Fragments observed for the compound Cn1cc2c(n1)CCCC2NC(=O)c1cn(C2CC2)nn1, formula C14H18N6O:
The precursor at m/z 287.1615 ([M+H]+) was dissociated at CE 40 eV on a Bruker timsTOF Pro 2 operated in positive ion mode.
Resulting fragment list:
94.066	11
108.069	7
108.081	6
120.069	4
121.076	6
135.092	100
178.098	11
CCS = 176.3
